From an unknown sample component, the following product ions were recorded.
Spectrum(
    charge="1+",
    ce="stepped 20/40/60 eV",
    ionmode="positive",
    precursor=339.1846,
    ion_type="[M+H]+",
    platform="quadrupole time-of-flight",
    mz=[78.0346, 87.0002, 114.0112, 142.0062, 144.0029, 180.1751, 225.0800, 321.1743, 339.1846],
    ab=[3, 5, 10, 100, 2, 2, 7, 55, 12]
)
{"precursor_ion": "C18H28ClN2O2+", "fragments": "321.1743 C18H26ClN2O+, 225.0800 C11H14ClN2O+, 142.0062 C6H5ClNO+, 114.0112 C5H5ClN+, 78.0346 C5H4N+", "neutral_losses": "H2O (water) to 321.1743", "formula": "C18H27ClN2O2", "name": "2-[1-(4-chloro-1-methyl-1H-pyrrole-2-carbonyl)piperidin-2-yl]-4-methylcyclohexan-1-ol", "smiles": "CC1CCC(O)C(C2CCCCN2C(=O)c2cc(Cl)cn2C)C1"}
